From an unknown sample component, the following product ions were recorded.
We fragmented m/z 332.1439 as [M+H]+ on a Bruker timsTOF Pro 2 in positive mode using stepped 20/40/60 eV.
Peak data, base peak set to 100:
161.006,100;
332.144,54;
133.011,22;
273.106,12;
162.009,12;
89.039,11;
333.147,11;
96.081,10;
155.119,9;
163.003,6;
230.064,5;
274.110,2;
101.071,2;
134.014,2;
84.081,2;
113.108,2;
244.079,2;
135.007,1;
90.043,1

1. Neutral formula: C17H21N3O2S
2. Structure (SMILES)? CNC(=O)CN1CCC(NC(=O)c2csc3ccccc23)CC1
